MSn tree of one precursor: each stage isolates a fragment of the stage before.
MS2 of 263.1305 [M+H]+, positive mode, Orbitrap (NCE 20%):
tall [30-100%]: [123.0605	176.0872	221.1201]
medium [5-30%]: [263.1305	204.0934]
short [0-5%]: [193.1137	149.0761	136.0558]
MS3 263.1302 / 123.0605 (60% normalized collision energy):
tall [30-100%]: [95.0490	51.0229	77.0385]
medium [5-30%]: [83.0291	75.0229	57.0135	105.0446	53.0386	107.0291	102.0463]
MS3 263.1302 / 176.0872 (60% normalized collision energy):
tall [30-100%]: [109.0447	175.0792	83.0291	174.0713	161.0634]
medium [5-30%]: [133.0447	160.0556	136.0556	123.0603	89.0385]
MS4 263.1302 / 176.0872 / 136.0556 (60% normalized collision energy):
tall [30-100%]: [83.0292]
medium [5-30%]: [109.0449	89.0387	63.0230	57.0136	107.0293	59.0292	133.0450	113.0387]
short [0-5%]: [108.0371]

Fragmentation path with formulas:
C13H16FN4O+, minus C5H8N4O gives C8H8F+
What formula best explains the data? C13H15FN4O. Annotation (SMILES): CC(=O)NCc1cn(Cc2cc(C)ccc2F)nn1.
